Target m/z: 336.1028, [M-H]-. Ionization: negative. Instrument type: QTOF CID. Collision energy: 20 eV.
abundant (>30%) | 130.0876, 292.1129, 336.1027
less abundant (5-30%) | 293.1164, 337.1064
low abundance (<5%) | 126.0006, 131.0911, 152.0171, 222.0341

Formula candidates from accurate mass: C15H19N3O4S (+1.3 ppm), C13H24NO5PS (-3.6 ppm), C17H17F2NO4 (-7.4 ppm); 67 CHNOPSFCl formulas within 10 ppm. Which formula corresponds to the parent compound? C15H19N3O4S. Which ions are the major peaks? 292.1129 C14H18N3O2S-, 222.0341 C9H8N3O2S-, 130.0876 C6H12NO2-. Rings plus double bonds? 8. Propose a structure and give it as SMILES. CC(C)(C)C(NC(=O)CCc1nnc(-c2ccsc2)o1)C(=O)O.
